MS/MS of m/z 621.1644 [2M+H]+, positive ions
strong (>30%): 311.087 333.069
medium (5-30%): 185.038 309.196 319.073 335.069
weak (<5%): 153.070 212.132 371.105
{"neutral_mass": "310.0787", "formula": "C14H15FN2O3S", "precursor_ion": "C28H31F2N4O6S2+", "name": "N-[1-(2-fluoro-6-methoxyphenyl)ethyl]-3-methoxy-1,2-thiazole-5-carboxamide", "smiles": "c1ccc(OC)c(C(C)NC(=O)c2cc(OC)ns2)c1F", "instrument": "Bruker timsTOF Pro 2", "collision_energy": "20 eV", "ccs": "235.6"}
